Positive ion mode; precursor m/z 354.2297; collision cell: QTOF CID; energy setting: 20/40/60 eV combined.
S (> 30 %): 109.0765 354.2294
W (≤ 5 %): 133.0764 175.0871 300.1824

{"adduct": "[M+H]+", "formula": "C20H27N5O", "fragments": "133.0764 C8H9N2+; 109.0765 C6H9N2+", "smiles": "Cc1nn(C)cc1CNC(=O)C1C2CCC1(c1ccnn1C1CCC1)C2"}
